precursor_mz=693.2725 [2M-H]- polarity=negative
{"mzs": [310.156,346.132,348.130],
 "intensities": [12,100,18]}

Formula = C18H22ClN3O2
Fragments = 346.132 C18H21ClN3O2-, 310.156 C18H20N3O2-
Smiles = Oc1cc(Cl)cc(CNC2CCOC2c2cnn(CC3CC3)c2)c1
Name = rac-3-chloro-5-({[(2R,3S)-2-[1-(cyclopropylmethyl)-1H-pyrazol-4-yl]oxolan-3-yl]amino}methyl)phenol
Instrument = Bruker timsTOF Pro 2
Collision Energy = 60 eV
Ccs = 268.6
